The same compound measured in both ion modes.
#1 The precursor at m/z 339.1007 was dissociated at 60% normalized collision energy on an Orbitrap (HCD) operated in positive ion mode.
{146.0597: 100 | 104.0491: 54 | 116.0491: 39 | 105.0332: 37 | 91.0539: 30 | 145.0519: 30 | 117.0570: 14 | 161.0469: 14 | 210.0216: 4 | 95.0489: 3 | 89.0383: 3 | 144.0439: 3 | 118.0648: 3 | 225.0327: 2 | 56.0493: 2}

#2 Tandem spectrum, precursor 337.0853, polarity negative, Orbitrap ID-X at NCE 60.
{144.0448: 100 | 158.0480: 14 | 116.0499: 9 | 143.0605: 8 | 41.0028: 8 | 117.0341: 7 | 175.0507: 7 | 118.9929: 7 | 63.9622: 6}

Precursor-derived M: 338.0934 from 339.1007 as [M+H]+; 338.0926 from 337.0853 as [M-H]-.
1. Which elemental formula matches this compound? C15H18N2O5S
2. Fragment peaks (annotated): from the [M-H]- precursor, 144.0448 C9H6NO-; 116.0499 C8H6N-; 63.9622 O2S-; 41.0028 C2HO-
3. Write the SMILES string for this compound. COC(=O)C(NS(=O)(=O)c1cnc(-c2ccccc2)o1)C(C)C
4. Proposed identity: methyl (2S)-3-methyl-2-(2-phenyl-1,3-oxazole-5-sulfonamido)butanoate
